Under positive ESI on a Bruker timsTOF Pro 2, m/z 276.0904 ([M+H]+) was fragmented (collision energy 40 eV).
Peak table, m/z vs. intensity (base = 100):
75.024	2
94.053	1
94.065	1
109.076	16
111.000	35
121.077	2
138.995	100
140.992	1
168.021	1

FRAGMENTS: 138.995 C7H4ClO+, 111.000 C6H4Cl+, 109.076 C6H9N2+
FORMULA: C14H14ClN3O
RDBE: 9
GROUPS: amide, benzene ring, imidazole, aryl chloride
SMILES: c1(C(=O)N2CCc3c(ncn3C)C2)cccc(Cl)c1
